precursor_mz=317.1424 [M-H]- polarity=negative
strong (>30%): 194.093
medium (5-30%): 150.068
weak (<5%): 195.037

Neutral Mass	318.1492
Candidate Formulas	C16H19FN4O2 (+1.5 ppm), C19H18N4O (+5.1 ppm), C13H23FN4O2S (-9.1 ppm); 39 CHNOPSFCl formulas within 10 ppm
Formula	C16H19FN4O2
Fragments	194.093 C9H12N3O2-, 150.068 C7H8N3O-
Smiles	CC1Cc2c(C(=O)NCCc3ncccc3F)n[nH]c2C(C)O1
Instrument	Bruker timsTOF Pro 2
Collision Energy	20 eV
Ccs	189.2
